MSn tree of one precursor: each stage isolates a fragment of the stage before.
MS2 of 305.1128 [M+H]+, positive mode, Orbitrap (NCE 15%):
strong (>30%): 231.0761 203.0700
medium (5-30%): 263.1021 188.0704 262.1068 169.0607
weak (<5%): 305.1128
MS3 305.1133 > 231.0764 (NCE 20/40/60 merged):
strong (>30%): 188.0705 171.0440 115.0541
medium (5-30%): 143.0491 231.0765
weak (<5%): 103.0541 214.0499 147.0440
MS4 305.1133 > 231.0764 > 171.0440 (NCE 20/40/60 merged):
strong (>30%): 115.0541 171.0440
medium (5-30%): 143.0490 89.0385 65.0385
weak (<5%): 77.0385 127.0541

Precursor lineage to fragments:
C15H17N2O5+ -(C3H6O2)-> C12H11N2O3+ -(CH4N2O)-> C11H7O2+
formula: C15H16N2O5
smiles: CC12NC(=O)N(C(C)=O)C(c3ccccc3O1)C2C(=O)OC
name: (Chimeric precursor selection)
